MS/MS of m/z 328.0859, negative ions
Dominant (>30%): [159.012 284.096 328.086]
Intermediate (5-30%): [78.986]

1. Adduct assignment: [M-H]-
2. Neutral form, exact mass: 329.0933
3. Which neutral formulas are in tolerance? C12H21F2NO3S2 (+0.3 ppm), C14H19NO6S (-0.4 ppm), C16H16N3O3P (+0.8 ppm), C13H14F3N5S (+3.0 ppm); 29 CHNOPSFCl formulas within 5 ppm
4. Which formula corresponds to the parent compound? C14H19NO6S
5. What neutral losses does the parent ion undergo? CO2 (carbon dioxide) to 284.096
6. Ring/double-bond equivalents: 6
7. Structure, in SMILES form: Cc1oc(C(=O)N2CCCCC2CC(=O)O)cc1S(C)(=O)=O
8. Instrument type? Orbitrap ID-X
9. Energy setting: NCE 20
